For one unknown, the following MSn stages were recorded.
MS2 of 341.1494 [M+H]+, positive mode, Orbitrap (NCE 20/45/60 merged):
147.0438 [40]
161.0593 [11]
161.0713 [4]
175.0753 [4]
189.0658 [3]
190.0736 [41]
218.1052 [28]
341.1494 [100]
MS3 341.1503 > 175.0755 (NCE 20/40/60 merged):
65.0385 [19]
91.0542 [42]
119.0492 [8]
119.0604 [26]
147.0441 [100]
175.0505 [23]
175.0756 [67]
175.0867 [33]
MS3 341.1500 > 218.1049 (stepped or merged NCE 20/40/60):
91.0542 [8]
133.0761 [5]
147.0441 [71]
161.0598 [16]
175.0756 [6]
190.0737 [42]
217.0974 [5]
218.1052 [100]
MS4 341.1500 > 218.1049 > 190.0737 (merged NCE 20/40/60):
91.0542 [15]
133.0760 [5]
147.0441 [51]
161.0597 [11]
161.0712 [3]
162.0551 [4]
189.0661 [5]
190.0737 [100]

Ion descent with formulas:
C19H21N2O4+ -(C7H7O2)-> C12H14N2O2+ -(C2H4)-> C10H10N2O2+
1. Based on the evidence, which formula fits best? C19H20N2O4
2. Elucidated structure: n1[nH]c(C)c(Oc2cccc(OC)c2)c1-c1ccc(OCC)cc1O
